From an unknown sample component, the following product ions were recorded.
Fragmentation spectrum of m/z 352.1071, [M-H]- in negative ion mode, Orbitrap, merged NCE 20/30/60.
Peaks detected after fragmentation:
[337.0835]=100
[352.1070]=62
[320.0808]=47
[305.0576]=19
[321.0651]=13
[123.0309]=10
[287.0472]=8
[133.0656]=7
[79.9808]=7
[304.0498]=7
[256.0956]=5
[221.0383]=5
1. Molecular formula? C14H19N5O4S
2. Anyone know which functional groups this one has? methoxy, aniline nitrogen, sulfonamide, benzene ring, pyrimidine
3. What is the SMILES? COc1cc(C(C)C)c(Oc2cnc(N)nc2N)cc1S(N)(=O)=O
4. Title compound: Gefapixant
